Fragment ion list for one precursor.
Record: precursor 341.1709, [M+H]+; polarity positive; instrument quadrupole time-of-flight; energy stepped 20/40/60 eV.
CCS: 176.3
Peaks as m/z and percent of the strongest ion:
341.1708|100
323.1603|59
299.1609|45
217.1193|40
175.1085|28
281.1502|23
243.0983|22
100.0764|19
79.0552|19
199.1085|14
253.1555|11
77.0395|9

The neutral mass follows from [M+H]+ as 341.1709 - 1.0073 = 340.1636 Da.
Mass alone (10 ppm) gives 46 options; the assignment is C16H24N2O6, error +0.5 ppm, RDBE 6.
Subformula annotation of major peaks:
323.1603 C16H23N2O5+, loss of water (H2O)
299.1609 C14H23N2O5+, loss of ketene (C2H2O)
281.1502 C14H21N2O4+, loss of acetic acid (C2H4O2)
243.0983 C10H15N2O5+, loss of C6H10O
217.1193 C9H17N2O4+, loss of C7H8O2
199.1085 C9H15N2O3+, loss of C7H10O3
175.1085 C7H15N2O3+, loss of C9H10O3
100.0764 C5H10NO+, loss of C11H15NO5; methylene-morpholinium
79.0552 C6H7+, loss of C10H18N2O6
Fragment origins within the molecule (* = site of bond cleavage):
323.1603 *C(=O)CN(CC1CN(C(=O)C2CC3CCC2O3)CCO1)C(C)=O
299.1609 *N(CC(=O)O)CC1CN(C(=O)C2CC3CCC2O3)CCO1
281.1502 *N(CC1CN(C(=O)C2CC3CCC2O3)CCO1)C(C)=O
243.0983 *C(=O)N1CCOC(CN(CC(=O)O)C(C)=O)C1
Output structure CC(=O)N(CC(=O)O)CC1CN(C(=O)C2CC3CCC2O3)CCO1, formula C16H24N2O6.
